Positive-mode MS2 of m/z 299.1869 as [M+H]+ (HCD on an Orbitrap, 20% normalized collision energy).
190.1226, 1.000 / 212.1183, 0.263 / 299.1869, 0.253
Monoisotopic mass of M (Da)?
298.1794
Which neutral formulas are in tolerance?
C9H24ClFN8 (-0.1 ppm), C17H22N4O (+0.9 ppm), C17H30S2 (+2.5 ppm); 7 CHNOPSFCl formulas within 5 ppm
Deduce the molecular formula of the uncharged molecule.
C17H22N4O
Which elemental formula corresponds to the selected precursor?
C17H23N4O+
MS2 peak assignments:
212.1183 C13H14N3+; 190.1226 C12H16NO+
Q: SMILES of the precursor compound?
Cc1cc(NC(CN2CCOCC2)c2ccccc2)ncn1
